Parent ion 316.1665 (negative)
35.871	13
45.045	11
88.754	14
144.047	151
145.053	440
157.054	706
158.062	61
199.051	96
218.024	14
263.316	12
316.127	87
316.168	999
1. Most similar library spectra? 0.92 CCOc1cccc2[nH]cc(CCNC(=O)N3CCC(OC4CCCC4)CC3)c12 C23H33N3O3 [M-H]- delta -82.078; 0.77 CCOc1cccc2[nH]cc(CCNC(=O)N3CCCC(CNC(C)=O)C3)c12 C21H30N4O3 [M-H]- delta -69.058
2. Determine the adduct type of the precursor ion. [M-H]-
3. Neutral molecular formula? C17H23N3O3
4. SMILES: C(O)C1CCN(C(=O)NCCc2c[nH]c3cccc(OC)c23)C1
5. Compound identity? 3-(hydroxymethyl)-N-[2-(4-methoxy-1H-indol-3-yl)ethyl]pyrrolidine-1-carboxamide
6. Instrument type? Bruker timsTOF Pro 2
7. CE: 20/40/60 eV combined
8. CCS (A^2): 186.7
